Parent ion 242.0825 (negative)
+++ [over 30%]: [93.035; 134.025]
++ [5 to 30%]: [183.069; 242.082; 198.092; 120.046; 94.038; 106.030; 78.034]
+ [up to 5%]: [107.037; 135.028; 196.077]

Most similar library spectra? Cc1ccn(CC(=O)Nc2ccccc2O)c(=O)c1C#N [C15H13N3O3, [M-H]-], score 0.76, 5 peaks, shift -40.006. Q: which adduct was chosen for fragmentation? [M-H]-. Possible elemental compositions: C14H13NO3 (+1.0 ppm), C12H15F2NS (+1.8 ppm), C6H17N3O5S (+3.6 ppm), C9H13F4NO2 (+6.3 ppm); 18 CHNOPSFCl formulas within 10 ppm. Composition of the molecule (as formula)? C14H13NO3. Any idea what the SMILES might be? CN(C(=O)Oc1ccccc1)c1ccc(O)cc1. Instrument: Bruker timsTOF Pro 2. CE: 20/40/60 eV combined. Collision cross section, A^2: 162.1.
